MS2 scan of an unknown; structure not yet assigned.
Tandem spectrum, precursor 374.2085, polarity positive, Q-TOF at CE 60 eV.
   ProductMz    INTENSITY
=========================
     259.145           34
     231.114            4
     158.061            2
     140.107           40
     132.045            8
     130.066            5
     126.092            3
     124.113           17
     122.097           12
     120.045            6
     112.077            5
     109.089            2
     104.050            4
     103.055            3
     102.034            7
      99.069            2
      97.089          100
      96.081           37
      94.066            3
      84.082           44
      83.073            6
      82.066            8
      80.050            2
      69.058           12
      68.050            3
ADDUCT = [M+H]+
FORMULA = C20H27N3O4
SMILES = N#Cc1ccc(OCC(O)CN2CCCCC2C(=O)N2CCOCC2)cc1
